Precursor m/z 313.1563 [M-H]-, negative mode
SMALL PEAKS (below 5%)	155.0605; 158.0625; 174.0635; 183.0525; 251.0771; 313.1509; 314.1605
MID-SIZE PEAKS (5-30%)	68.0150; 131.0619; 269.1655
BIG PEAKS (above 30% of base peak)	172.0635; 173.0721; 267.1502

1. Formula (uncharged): C18H22N2O3
2. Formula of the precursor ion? C18H21N2O3-
3. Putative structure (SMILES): Cc1ccc(-c2ncco2)cc1NC1CCC(CC(=O)O)CC1
4. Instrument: Bruker timsTOF Pro 2
5. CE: 40 eV
6. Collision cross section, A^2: 184.2
